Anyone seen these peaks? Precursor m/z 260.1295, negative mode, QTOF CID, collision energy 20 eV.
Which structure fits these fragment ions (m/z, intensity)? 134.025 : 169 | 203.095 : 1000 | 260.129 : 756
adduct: [M-H]-
neutral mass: 261.1365
candidate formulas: C15H19NO3 (+1.1 ppm), C13H21F2NS (+1.9 ppm), C10H20ClN5O (+4.4 ppm), C13H16FN5 (-8.4 ppm); 9 CHNOPSFCl formulas within 10 ppm
formula: C15H19NO3
smiles: c1cc(NC(=O)C2CCCC2)ccc1OC1COC1
